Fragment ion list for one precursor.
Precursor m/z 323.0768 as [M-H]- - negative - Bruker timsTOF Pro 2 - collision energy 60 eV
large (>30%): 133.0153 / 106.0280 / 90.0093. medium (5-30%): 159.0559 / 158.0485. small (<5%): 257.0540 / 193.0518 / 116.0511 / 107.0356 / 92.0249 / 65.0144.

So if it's [M-H]-, the molecule itself is 323.0768 + 1.0073 = 324.0841 Da.
Elemental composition C14H11F3N4O2 (+2.1 ppm, RDBE 10), picked from 78 formulas within 10 ppm.
Fragment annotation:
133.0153 C5HN4O-, loss of C9H9F3O
92.0249 C4H2N3-, loss of C10H8F3NO2
90.0093 C4N3-, loss of C10H10F3NO2
Fragments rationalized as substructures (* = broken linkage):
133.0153 *C(=O)n1ncc(C#N)c1N
92.0249 *c1c(C#N)cnn1*
90.0093 *c1c(C#N)cnn1*
Assigned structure c1cc(COCC(F)(F)F)ccc1C(=O)n1ncc(C#N)c1N; molecular formula C14H11F3N4O2.
